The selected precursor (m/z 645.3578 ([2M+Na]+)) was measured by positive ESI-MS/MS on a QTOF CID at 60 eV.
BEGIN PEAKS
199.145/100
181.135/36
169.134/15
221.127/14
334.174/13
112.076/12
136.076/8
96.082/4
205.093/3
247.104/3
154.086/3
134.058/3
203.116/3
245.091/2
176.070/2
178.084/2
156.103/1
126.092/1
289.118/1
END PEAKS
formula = C15H25N3O4
precursor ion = C30H50N6NaO8+
fragments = 334.174 C15H25N3NaO4+, 221.127 C10H18N2NaO2+, 181.135 C10H17N2O+, 169.134 C9H17N2O+, 112.076 C6H10NO+
groups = amide, alcohol, methoxy, tertiary amine, piperidine
smiles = COCc1cc(CN2CCCC(O)(CC(=O)N(C)C)C2)no1
